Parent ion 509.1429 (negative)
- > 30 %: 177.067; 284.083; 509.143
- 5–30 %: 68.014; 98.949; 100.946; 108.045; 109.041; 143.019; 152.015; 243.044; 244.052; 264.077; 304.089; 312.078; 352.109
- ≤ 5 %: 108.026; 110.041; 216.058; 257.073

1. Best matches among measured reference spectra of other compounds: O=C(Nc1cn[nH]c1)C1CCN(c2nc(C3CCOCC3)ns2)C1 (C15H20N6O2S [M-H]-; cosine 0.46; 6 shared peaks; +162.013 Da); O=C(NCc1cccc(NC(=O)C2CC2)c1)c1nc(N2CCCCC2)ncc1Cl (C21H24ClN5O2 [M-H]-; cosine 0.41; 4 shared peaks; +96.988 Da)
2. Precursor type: [M-H]-
3. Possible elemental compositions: C26H29F3O3S2 (-1.7 ppm), C26H21F3N4O4 (-2.6 ppm), C18H30F4N2O6S2 (+4.0 ppm); 243 CHNOPSFCl formulas within 5 ppm
4. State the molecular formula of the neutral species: C26H21F3N4O4
5. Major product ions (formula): 304.089 C18H11FN3O-, 264.077 C15H10N3O2-, 216.058 C11H7FN3O-, 177.067 C9H9N2O2-, 152.015 C7H3FNO2-, 109.041 C5H5N2O-, 108.026 C6H3FN-, 68.014 C3H2NO-
6. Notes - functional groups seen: amide; benzene ring; pyridine; aryl fluoride
7. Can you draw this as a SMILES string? C(=O)(Nc1ccc(F)cc1)C1(C(=O)Nc2cc(F)c(Oc3ccnc(NC(=O)C4CC4)c3)cc2F)CC1
8. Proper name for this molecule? Altiratinib
9. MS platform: Orbitrap ID-X, MSn scans merged into one pseudo-MS2
10. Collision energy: stepped or merged NCE 20/40/45/60
